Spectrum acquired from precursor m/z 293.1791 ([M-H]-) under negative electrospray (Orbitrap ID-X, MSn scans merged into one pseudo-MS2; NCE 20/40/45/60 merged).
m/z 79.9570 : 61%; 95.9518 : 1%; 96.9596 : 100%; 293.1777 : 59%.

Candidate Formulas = C14H30O4S (-0.4 ppm), C12H24F2N4O2 (-1.2 ppm), C15H23FN4O (+2.7 ppm), C14H28ClFN2O (-3.5 ppm), C15H26N4S (-4.9 ppm); 8 CHNOPSFCl formulas within 5 ppm
Formula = C14H30O4S
Fragments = 96.9596 HO4S-; 79.9570 O3S-
Class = Sulfuric acid esters
Name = myristyl sulfate
Smiles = C(CCCCCCC)CCCCCCOS(=O)(=O)O
